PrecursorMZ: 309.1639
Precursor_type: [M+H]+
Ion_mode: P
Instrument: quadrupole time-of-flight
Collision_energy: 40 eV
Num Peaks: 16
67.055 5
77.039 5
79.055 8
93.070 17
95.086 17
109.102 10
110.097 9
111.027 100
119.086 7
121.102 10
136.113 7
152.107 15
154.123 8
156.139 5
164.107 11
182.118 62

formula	C16H24N2O2S
smiles	Cc1csc(CNC(=O)N2CCC(C3CCOCC3)C2)c1
name	N-[(4-methylthiophen-2-yl)methyl]-3-(oxan-4-yl)pyrrolidine-1-carboxamide
